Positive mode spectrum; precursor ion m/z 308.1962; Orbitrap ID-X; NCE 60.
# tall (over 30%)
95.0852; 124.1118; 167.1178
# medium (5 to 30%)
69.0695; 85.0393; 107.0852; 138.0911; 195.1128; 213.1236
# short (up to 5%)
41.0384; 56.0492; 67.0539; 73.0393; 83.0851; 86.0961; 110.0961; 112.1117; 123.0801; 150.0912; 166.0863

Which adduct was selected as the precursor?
[M+H]+
What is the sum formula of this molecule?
C16H25N3O3
Inferred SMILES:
CC1CCCCC12NC(=O)N(CC(=O)NC1CCCC1)C2=O
